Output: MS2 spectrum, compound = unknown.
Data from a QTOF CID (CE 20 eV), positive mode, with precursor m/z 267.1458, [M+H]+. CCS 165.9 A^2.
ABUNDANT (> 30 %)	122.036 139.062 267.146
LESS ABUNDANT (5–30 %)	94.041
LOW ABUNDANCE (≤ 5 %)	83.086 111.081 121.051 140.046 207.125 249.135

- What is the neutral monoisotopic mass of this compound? 266.1379
- Give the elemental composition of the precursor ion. C12H19N4O3+
- Peak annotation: 139.062 C5H7N4O+; 122.036 C5H4N3O+; 94.041 C4H4N3+
- Which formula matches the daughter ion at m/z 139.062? C5H7N4O+
- Determine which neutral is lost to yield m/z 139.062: C7H12O2
- Molecular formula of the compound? C12H18N4O3
- Index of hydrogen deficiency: 6
- Present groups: carboxylic acid; amide; aniline nitrogen
- Give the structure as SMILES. CCC(CC)(CC(=O)O)NC(=O)c1nccnc1N
- What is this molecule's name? 3-[(3-aminopyrazin-2-yl)formamido]-3-ethylpentanoic acid
